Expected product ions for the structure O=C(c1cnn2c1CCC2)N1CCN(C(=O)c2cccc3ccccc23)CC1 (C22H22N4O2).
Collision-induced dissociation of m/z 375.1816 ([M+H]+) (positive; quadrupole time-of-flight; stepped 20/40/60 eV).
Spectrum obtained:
mass=80.0502, height=0.03 [C5H6N+];
mass=127.0547, height=0.43 [C10H7+];
mass=135.0558, height=1.00 [C7H7N2O+];
mass=155.0501, height=0.57 [C11H7O+];
mass=375.1826, height=0.04 [C22H23N4O2+]
